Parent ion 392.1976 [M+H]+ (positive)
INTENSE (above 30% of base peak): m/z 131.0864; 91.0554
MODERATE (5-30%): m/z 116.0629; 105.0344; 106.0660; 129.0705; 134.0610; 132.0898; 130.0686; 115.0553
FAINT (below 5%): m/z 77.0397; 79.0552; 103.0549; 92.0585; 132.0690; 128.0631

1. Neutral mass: 391.1896
2. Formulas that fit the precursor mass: C17H31Cl2N5O (-0.6 ppm), C11H28F2N7O4P (-1.3 ppm), C23H25N3O3 (+1.9 ppm), C13H31F2N5O2S2 (+4.1 ppm), C14H28F3N3O6 (-6.9 ppm); 80 CHNOPSFCl formulas within 10 ppm
3. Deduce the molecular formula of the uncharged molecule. C23H25N3O3
4. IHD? 13
5. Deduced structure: Cc1noc(-c2ccccc2)c1NC(=O)N(CCO)C1CCCc2ccccc21
6. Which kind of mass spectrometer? Bruker timsTOF Pro 2
7. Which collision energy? 60 eV
8. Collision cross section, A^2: 190.4
